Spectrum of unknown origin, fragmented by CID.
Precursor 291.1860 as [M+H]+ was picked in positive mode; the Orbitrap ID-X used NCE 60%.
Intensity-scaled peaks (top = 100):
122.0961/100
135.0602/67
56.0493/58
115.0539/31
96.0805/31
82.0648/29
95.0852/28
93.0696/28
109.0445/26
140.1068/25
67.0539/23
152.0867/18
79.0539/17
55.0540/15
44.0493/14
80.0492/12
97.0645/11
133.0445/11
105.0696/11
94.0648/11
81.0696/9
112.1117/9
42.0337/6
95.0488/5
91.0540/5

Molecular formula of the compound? C17H23FN2O
Structural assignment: O=C(CCC1CCNCC1)NC1CC1c1cccc(F)c1
